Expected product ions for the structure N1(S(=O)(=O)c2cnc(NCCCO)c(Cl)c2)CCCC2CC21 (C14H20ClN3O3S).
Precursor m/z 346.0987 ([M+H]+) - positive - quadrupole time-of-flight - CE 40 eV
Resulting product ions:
139.007,64 "C6H4ClN2+"; 145.077,44; 179.038,42; 180.046,70; 181.053,42; 197.047,44; 202.969,69 "C6H4ClN2O2S+"; 208.076,52; 260.027,29 "C9H11ClN3O2S+"; 278.036,63 "C9H13ClN3O3S+"; 318.067,100 "C12H17ClN3O3S+"; 346.098,29 "C14H21ClN3O3S+"
